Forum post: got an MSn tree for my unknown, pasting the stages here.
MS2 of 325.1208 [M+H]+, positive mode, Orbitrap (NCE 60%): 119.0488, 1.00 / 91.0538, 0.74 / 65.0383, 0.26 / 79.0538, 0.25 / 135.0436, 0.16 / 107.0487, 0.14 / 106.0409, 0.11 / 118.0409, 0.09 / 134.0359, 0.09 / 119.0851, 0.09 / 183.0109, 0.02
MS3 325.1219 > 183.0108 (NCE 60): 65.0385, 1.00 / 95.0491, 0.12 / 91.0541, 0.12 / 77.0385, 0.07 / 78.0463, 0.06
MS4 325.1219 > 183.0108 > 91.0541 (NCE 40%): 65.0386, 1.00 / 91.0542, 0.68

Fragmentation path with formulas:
C15H21N2O4S+ -(C7H14N2O)-> C8H7O3S+ -(CO3S)-> C7H7+
1. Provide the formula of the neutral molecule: C15H20N2O4S
2. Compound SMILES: Cc1ccc(S(=O)(=O)N2CCOCC2)cc1C(=O)NC1CC1
